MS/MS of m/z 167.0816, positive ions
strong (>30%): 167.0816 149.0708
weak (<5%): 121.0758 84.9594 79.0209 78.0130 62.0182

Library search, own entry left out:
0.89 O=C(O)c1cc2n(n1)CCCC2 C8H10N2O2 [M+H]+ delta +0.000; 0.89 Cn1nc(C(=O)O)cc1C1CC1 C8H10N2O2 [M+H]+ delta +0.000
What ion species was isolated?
[M+H]+
Formula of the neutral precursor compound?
C8H10N2O2
Q: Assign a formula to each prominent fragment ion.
149.0708 C8H9N2O+
Compound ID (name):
4,5,6,7-Tetrahydro-1H-indazole-3-carboxylic acid
SMILES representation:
O=C(O)c1n[nH]c2c1CCCC2
Instrument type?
Orbitrap ID-X
Collision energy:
NCE 20%
